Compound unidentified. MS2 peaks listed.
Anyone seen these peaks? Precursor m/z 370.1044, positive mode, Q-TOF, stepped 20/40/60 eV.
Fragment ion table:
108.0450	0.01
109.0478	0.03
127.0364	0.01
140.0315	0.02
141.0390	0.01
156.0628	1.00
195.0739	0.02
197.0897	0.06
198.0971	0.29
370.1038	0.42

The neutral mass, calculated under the [M+H]+ assumption, is 370.1044 - 1.0073 = 369.0971 Da.
Accurate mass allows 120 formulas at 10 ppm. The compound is C16H17F2N3O3S (+3.4 ppm, 9 rings plus double bonds).
Peak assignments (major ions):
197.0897 C10H11F2N2+, loss of C6H7NO3S
156.0628 C8H8F2N+, loss of C8H10N2O3S
Structural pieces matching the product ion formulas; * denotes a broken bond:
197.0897 *N1CCN(c2cc(F)ccc2F)CC1
Hence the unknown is COc1ccc(S(=O)(=O)N2CCN(c3cc(F)ccc3F)CC2)cn1, corresponding to C16H17F2N3O3S.
